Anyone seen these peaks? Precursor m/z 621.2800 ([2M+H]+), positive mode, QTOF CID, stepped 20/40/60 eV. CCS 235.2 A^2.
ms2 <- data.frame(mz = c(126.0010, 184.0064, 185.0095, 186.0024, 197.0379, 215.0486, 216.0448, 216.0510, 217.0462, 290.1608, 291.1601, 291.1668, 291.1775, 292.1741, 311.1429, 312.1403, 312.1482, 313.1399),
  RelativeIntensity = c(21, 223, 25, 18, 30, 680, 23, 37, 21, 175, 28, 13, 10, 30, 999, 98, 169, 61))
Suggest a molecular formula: C15H22N2O3S. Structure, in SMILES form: CN(C(=O)c1ncccc1S(C)(=O)=O)C1CCCCCC1.
